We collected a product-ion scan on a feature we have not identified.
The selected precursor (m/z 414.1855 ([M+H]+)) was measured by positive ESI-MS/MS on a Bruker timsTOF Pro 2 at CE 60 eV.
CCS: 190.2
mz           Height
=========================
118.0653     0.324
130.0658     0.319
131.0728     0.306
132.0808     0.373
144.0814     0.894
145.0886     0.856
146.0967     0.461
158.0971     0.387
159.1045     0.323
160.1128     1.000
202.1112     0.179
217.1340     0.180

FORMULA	C22H27N3O3S
NAME	4-[1-(1-methanesulfonyl-2,3,4,5-tetrahydro-1H-1,4-benzodiazepine-4-carbonyl)cyclopropyl]-N,N-dimethylaniline
SMILES	CN(C)c1ccc(C2(C(=O)N3CCN(S(C)(=O)=O)c4ccccc4C3)CC2)cc1
